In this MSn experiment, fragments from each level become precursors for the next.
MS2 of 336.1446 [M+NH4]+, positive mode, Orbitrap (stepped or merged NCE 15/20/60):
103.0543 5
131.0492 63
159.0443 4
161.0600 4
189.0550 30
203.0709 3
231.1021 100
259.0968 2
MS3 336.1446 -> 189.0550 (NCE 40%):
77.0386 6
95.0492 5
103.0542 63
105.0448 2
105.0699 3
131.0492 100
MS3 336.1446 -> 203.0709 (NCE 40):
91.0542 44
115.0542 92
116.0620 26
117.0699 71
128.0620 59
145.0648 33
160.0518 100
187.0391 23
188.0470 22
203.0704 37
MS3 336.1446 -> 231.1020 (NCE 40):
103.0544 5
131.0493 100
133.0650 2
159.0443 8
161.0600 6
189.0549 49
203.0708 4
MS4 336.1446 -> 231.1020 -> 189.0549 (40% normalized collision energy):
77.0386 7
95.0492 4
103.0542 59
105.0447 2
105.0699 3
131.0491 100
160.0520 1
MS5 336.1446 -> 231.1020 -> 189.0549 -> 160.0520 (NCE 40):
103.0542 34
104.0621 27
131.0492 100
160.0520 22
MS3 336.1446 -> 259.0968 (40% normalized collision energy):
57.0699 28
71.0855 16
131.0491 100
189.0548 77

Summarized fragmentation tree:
C17H22NO6+ -(C6H13NO3)-> C11H9O3+
C17H22NO6+ -(C5H11NO3)-> C12H11O3+
C17H22NO6+ -(C3H7NO3)-> C14H15O3+ -(C3H6)-> C11H9O3+ -(CHO)-> C10H8O2+
C17H22NO6+ -(C2H7NO2)-> C15H15O4+
formula: C17H18O6
class: Phenylpropanoids and polyketides / Coumarins and derivatives
np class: Shikimates and Phenylpropanoids > Coumarins
smiles: CC(=O)OC(C(=O)C(C)C)c1c(OC)ccc2ccc(=O)oc12
name: Hainanmurpanin
main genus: Murraya
